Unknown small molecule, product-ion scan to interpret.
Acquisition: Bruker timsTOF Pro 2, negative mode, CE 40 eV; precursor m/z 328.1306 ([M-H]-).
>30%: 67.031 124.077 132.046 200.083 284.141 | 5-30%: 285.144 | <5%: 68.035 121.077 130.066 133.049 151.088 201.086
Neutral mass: 329.1376
Main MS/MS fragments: 284.141 C16H18N3O2-; 200.083 C11H10N3O-; 132.046 C8H6NO-; 124.077 C7H10NO-; 67.031 C3H3N2-
Identify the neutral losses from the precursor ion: CO2 (carbon dioxide) to 284.141
Molecular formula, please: C17H19N3O4
Rings/DBs: 10
Anyone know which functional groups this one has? carboxylic acid, amide, benzene ring, pyrazole
Candidate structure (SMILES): O=C(O)Cc1cccc(NC(=O)c2ccn(C3CCOCC3)n2)c1
